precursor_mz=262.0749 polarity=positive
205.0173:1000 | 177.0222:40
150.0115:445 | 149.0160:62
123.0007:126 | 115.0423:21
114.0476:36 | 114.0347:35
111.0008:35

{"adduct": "[M+H]+", "formula": "C13H12ClN3O", "fragments": "205.0173 C10H6ClN2O+, 177.0222 C9H6ClN2+, 111.0008 C6H4Cl+", "smiles": "O=C(NC1CC1)c1cc(-c2ccc(Cl)cc2)n[nH]1", "name": "3-(4-chlorophenyl)-N-cyclopropyl-1H-pyrazole-5-carboxamide", "instrument": "Bruker timsTOF Pro 2", "collision_energy": "20/40/60 eV combined"}
